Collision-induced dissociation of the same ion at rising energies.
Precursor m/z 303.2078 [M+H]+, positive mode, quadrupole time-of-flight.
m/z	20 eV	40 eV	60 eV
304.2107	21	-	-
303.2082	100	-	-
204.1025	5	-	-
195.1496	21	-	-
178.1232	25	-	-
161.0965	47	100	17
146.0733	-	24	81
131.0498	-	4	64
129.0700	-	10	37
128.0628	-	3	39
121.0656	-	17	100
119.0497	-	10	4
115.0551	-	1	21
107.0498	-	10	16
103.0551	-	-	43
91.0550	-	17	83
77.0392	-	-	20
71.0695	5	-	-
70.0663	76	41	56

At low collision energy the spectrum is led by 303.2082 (C18H27N2O2+); at high energy, 121.0656 (C8H9O+) takes over.
1. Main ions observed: 195.1496 C11H19N2O+, 178.1232 C11H16NO+, 161.0965 C11H13O+, 146.0733 C10H10O+, 131.0498 C9H7O+, 129.0700 C10H9+, 128.0628 C10H8+, 121.0656 C8H9O+
2. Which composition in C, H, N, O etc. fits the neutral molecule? C18H26N2O2
3. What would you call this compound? N-cyclohexyl-2-(4-methoxyphenyl)pyrrolidine-1-carboxamide
4. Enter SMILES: c1cc(OC)ccc1C1CCCN1C(=O)NC1CCCCC1
